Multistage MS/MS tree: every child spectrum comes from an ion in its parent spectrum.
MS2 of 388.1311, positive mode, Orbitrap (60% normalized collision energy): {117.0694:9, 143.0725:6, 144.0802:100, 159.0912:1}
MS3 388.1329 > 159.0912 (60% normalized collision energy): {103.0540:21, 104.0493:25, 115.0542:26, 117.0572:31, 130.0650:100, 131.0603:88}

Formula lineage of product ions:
C19H22N3O4S+ -(C9H11NO4S)-> C10H11N2+
Adduct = [M+H]+
Formula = C19H21N3O4S
Smiles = O=C(C)Nc1cc(S(=O)(=O)NCCc2c[nH]c3ccccc23)ccc1OC
